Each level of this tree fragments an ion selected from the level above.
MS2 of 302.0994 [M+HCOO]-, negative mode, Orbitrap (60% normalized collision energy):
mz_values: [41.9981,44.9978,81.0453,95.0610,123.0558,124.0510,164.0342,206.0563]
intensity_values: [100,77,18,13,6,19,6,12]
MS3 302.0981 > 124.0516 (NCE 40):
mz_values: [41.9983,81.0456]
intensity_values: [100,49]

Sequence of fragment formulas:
C11H16N3O7- -(C6H10O6)-> C5H6N3O-
{"formula": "C10H15N3O5", "class": "Pyrimidine nucleosides", "smiles": "Cc1cn(C2OC(CO)C(O)C2O)c(=O)nc1N", "name": "5-Methylcytidine"}
